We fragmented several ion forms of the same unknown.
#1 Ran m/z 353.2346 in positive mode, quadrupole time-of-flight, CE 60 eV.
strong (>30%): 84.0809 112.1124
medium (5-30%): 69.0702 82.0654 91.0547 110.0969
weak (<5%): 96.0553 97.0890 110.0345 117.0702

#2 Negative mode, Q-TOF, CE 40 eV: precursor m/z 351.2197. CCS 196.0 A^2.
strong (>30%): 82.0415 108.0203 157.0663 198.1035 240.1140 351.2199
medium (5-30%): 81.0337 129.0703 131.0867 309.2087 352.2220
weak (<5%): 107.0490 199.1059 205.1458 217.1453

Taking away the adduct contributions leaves 352.2273 from 353.2346 as [M+H]+, 352.2270 from 351.2197 as [M-H]-.
1. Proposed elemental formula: C21H28N4O
2. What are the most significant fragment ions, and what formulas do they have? from the [M+H]+ precursor, 112.1124 C7H14N+, 110.0969 C7H12N+, 84.0809 C5H10N+, 82.0654 C5H8N+, 69.0702 C5H9+
3. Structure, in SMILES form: CCN1CCC(n2nccc2NC(=O)CC2CC2c2ccccc2)CC1
